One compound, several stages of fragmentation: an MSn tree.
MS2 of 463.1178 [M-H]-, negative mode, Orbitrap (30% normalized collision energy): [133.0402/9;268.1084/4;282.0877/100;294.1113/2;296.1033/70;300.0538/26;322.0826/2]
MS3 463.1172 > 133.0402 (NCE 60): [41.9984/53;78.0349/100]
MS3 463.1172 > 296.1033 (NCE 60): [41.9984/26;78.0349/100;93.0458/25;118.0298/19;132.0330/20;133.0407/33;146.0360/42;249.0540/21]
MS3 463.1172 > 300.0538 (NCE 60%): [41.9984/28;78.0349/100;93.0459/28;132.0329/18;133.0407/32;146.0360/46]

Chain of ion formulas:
C24H20ClN4O4- -(C8H6ClNO)-> C16H14N3O3-
From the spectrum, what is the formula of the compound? C24H21ClN4O4
Please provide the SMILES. COc1ccc(Cn2c(=O)c3ncccc3n(CC(=O)NCc3ccccc3Cl)c2=O)cc1
